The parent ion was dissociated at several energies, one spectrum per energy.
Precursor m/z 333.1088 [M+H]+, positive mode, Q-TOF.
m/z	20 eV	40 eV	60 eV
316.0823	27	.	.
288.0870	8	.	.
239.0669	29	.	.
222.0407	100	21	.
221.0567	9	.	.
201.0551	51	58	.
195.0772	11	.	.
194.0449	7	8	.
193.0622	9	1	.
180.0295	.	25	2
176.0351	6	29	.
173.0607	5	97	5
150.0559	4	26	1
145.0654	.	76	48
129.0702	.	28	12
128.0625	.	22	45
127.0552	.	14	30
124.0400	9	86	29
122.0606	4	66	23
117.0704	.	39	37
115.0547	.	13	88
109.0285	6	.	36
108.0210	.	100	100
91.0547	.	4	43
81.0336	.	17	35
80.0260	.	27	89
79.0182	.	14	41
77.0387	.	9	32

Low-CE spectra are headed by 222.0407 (C10H8NO5+); high-CE spectra are headed by 108.0210 (C6H4O2+).
{"fragments": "316.0823 C16H14NO6+; 239.0669 C10H11N2O5+; 222.0407 C10H8NO5+; 201.0551 C12H9O3+; 195.0772 C9H11N2O3+; 180.0295 C8H6NO4+; 176.0351 C9H6NO3+; 173.0607 C11H9O2+", "formula": "C16H16N2O6", "smiles": "NC(=O)CC(NC(=O)c1ccc(COc2ccccc2)o1)C(=O)O"}
